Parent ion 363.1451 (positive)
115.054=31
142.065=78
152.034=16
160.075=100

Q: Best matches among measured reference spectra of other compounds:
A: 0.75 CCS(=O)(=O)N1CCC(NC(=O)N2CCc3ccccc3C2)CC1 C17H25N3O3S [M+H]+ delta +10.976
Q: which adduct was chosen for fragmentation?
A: [M+H]+
Q: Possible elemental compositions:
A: C20H18N4O3 (-0.2 ppm), C11H20FN8O3P (-0.5 ppm), C13H15FN10O2 (+4.1 ppm), C9H21ClF2N8O3 (-4.1 ppm), C15H26F4OS2 (+4.7 ppm); 47 CHNOPSFCl formulas within 5 ppm
Q: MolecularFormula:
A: C20H18N4O3
Q: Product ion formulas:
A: 142.065 C10H8N+
Q: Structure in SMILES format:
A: Cc1cc2ccccc2nc1C(=O)N1CC2CC1C2c1ocnc1C(N)=O
Q: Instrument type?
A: Orbitrap ID-X
Q: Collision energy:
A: 60% (normalized)
